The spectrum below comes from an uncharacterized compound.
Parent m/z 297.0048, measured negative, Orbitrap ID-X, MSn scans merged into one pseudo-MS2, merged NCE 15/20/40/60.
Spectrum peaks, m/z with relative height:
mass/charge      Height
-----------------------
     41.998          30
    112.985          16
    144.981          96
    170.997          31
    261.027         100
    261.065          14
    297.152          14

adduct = [M+Cl]-
neutral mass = 262.0356
precursor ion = C9H11Cl2N2O5-
fragments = 261.027 C9H10ClN2O5-, 170.997 C6H4ClN2O2-, 144.981 C4H2ClN2O2-, 41.998 CNO-
neutral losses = ClH (hydrogen chloride) to 261.027
diagnostic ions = 41.998 = cyanate
formula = C9H11ClN2O5
rdbe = 5
groups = alcohol; pyrimidine; aryl chloride
smiles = O=c1[nH]c(=O)n(C2CC(O)C(CO)O2)cc1Cl
name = 5-Chloro-2'-deoxyuridine
